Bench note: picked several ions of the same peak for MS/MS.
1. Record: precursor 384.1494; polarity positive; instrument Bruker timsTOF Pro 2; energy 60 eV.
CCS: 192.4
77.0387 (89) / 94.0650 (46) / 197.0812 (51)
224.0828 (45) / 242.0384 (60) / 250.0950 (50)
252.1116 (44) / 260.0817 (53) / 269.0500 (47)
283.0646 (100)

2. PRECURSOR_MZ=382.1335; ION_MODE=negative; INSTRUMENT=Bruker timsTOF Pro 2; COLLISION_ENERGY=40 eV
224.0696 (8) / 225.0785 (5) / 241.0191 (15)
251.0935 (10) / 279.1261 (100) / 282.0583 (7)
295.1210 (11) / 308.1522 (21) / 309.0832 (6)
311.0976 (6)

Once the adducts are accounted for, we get 383.1421 from 384.1494 as [M+H]+; 383.1408 from 382.1335 as [M-H]-.
FORMULA: C19H21N5O2S
FRAGMENTS: from the [M+H]+ precursor, 283.0646 C14H11N4OS+, 269.0500 C13H9N4OS+, 260.0817 C16H10N3O+, 197.0812 C11H9N4+, 77.0387 C6H5+
SMILES: n1c2nc(SCC(=O)NC)n3c(c-2c(=O)n1-c1ccccc1)CCCCC3
